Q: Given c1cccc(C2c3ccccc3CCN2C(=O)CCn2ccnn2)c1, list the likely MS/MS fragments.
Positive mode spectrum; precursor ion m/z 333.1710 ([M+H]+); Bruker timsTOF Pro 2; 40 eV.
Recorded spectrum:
strong (>30%): 115.0545 178.0779 193.1014
medium (5-30%): 91.0546 130.0654 158.0969 234.1281 264.1385
CCS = 182.5
